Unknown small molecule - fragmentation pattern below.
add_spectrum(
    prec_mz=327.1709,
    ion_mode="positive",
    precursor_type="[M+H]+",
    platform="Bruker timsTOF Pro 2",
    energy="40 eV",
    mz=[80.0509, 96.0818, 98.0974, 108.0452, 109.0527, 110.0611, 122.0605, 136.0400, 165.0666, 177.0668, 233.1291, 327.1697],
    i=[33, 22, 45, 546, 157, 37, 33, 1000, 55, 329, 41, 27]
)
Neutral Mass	326.1630
Precursor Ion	C19H23N2O3+
Formula	C19H22N2O3
Groups	amide; phenol; benzene ring; pyridine; piperidine
Smiles	Cc1cc(C(=O)N2CCCC(COc3ccccc3)C2)cc(O)n1
